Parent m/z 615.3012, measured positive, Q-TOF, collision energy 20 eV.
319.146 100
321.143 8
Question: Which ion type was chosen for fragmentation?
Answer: [2M+Na]+
Question: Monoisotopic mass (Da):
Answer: 296.1558
Question: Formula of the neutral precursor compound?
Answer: C15H24N2O2S
